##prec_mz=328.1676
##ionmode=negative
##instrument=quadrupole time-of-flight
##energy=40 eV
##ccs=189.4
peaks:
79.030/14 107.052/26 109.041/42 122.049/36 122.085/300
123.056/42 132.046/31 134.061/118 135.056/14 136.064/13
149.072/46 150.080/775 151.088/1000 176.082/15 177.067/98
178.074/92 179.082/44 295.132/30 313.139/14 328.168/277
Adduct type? [M-H]-. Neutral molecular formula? C18H23N3O3. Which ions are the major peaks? 179.082 C9H11N2O2-, 178.074 C9H10N2O2-, 177.067 C9H9N2O2-, 151.088 C8H11N2O-, 150.080 C8H10N2O-, 149.072 C8H9N2O-, 134.061 C8H8NO-, 122.085 C7H10N2-. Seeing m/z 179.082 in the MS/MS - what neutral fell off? C9H11NO. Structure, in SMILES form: COc1cc(C)ccc1CNC(=O)c1c(C)nc(C(C)C)[nH]c1=O.
